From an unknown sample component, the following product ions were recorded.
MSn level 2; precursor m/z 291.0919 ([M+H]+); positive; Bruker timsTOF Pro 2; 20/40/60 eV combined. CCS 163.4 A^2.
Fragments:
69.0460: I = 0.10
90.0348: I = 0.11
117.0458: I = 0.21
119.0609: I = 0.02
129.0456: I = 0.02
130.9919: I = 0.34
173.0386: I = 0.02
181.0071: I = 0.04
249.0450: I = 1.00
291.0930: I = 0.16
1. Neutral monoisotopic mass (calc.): 290.0837
2. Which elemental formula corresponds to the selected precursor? C13H15N4O2S+
3. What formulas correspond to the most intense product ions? 249.0450 C10H9N4O2S+, 181.0071 C7H5N2O2S+, 130.9919 C3H3N2O2S+, 117.0458 C7H5N2+, 90.0348 C6H4N+, 69.0460 C3H5N2+
4. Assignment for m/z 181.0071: C7H5N2O2S+
5. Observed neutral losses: C3H6 (propene) to 249.0450
6. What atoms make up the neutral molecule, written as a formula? C13H14N4O2S
7. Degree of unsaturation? 9
8. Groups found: aniline nitrogen, nitrile, sulfonamide, benzene ring, pyrazole
9. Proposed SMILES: CC(C)n1cc(S(=O)(=O)Nc2ccccc2C#N)cn1
10. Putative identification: N-(2-cyanophenyl)-1-(propan-2-yl)-1H-pyrazole-4-sulfonamide
